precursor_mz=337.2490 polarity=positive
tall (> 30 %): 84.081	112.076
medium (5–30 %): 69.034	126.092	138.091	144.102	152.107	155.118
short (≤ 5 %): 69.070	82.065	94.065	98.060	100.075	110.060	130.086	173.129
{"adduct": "[M+H]+", "formula": "C19H32N2O3", "fragments": "155.118 C8H15N2O+, 152.107 C9H14NO+, 144.102 C7H14NO2+, 138.091 C8H12NO+, 126.092 C7H12NO+, 112.076 C6H10NO+, 84.081 C5H10N+, 69.034 C4H5O+", "smiles": "O=C(NCCOC1CCCCCC1)C1CCCN(C(=O)C2CC2)C1", "name": "N-[2-(cycloheptyloxy)ethyl]-1-cyclopropanecarbonylpiperidine-3-carboxamide", "instrument": "Bruker timsTOF Pro 2", "collision_energy": "60 eV", "ccs": "188.1"}
